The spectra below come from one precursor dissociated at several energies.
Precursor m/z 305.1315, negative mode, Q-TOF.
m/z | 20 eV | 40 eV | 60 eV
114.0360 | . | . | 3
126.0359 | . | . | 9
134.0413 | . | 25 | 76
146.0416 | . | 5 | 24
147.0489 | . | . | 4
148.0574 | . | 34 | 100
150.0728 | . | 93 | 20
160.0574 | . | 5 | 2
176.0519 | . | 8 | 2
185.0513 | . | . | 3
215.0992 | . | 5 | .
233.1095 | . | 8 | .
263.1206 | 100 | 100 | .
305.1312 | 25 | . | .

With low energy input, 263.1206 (C14H16FN2O2-) is the prominent product ion; with high energy input, 148.0574 (C9H7FN-) is.
{"adduct": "[M-H]-", "formula": "C16H19FN2O3", "smiles": "CC(=O)N1CCOCC1C(=O)Nc1ccc(C2CC2)c(F)c1"}
